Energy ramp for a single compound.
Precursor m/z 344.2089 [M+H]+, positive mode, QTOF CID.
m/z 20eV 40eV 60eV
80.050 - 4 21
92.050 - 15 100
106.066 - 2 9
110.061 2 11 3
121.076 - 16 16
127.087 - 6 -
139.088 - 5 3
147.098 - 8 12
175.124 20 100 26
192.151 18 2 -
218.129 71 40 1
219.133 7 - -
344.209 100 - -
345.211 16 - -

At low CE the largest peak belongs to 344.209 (C18H26N5O2+); by high CE, 92.050 (C6H6N+) is largest.
Main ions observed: 218.129 C12H16N3O+; 192.151 C11H18N3+; 175.124 C11H15N2+; 121.076 C7H9N2+; 110.061 C6H8NO+; 92.050 C6H6N+; 80.050 C5H6N+
Give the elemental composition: C18H25N5O2
Write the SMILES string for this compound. Cc1noc(C)c1CNC(=O)NC1CCN(Cc2ccncc2)CC1
